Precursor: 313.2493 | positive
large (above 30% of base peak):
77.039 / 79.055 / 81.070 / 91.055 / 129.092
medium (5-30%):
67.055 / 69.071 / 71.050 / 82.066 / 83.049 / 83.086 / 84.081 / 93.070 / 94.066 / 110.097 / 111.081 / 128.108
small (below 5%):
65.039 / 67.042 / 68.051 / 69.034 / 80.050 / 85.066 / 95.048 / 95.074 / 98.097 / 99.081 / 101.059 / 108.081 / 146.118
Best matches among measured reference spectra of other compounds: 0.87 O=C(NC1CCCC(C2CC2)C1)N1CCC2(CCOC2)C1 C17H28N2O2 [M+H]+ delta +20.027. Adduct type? [M+H]+. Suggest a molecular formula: C17H32N2O3. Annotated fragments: 91.055 C7H7+; 81.070 C6H9+; 79.055 C6H7+. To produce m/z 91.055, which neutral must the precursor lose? C10H26N2O3. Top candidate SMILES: CCC1(CNC(=O)NCC2(CO)CCOCC2)CCCCC1. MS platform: Bruker timsTOF Pro 2. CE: 60 eV. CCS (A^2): 182.8.
